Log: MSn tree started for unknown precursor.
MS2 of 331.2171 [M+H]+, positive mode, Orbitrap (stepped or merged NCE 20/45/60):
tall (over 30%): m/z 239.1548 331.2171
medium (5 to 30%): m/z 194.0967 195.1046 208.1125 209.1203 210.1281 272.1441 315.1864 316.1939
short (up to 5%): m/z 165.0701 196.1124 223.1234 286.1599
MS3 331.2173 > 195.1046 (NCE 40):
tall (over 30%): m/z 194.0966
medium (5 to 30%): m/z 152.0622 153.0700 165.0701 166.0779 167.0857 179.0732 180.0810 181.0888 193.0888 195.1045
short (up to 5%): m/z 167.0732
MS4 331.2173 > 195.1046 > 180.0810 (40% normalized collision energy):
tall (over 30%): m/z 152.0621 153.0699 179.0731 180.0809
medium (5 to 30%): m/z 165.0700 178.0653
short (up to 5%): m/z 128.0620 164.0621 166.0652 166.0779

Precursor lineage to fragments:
C23H27N2+ -(C9H14N)-> C14H13N+ -(CH3)-> C13H10N+
Q: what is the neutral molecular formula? C23H26N2
Output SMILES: CN(C)c1ccc(C(c2ccccc2)c2ccc(N(C)C)cc2)cc1
Molecule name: Leucomalachite green
